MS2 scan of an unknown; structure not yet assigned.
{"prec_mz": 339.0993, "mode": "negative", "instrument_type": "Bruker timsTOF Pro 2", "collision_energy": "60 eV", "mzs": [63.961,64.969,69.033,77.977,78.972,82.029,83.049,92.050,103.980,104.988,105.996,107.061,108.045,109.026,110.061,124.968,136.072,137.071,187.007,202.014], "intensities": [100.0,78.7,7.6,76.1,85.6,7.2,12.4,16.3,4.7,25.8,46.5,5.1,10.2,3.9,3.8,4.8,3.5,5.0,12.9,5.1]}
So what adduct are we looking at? [M-H]-. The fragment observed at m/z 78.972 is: HNO2S-. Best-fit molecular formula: C13H19F3N2O3S. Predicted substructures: sulfonamide, trifluoromethyl. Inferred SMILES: Cc1noc(C)c1CC(C)NS(=O)(=O)CC1(C(F)(F)F)CC1.
